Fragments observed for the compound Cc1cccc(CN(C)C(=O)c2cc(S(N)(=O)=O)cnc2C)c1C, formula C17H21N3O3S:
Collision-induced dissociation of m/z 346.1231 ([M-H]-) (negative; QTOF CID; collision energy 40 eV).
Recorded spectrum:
<peaks>
171.0236 (100) (C6H7N2O2S-)
228.0452 (55)
79.9810 (18) (H2NO2S-)
107.0614 (14)
170.0153 (10) (C6H6N2O2S-)
346.1239 (10) (C17H20N3O3S-)
251.1191 (10) (C16H15N2O-)
164.0828 (8)
107.0375 (6)
225.0210 (6) (C8H7N3O3S-)
108.0454 (5)
77.9650 (5) (NO2S-)
</peaks>
